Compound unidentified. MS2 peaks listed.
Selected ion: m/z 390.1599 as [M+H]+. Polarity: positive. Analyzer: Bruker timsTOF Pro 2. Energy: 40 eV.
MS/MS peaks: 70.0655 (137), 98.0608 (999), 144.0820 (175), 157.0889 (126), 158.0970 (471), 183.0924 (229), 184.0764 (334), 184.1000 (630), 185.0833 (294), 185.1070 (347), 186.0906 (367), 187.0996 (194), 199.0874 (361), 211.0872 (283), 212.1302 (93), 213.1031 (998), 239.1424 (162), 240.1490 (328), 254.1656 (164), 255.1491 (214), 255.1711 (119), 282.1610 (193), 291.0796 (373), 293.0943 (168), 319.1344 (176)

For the [M+H]+ case the neutral comes to 390.1599 - 1.0073 = 389.1526 Da.
Accurate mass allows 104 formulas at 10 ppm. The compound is C18H23N5O3S (+1.2 ppm, 10 rings plus double bonds).
Consistent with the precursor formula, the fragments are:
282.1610 C17H20N3O+, loss of CH4N2O2S
211.0872 C13H11N2O+, loss of C5H13N3O2S
185.0833 C10H9N4+, loss of C8H15NO3S
183.0924 C12H11N2+, loss of C6H13N3O3S
98.0608 C5H8NO+, loss of C13H16N4O2S
Possible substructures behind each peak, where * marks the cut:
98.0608 *C(=O)N1CCCC1
Conclusion: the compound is Cc1c(C(=O)N2CCCC2)nnn1-c1cccc2c1CCN(S(C)(=O)=O)C2, formula C18H23N5O3S.
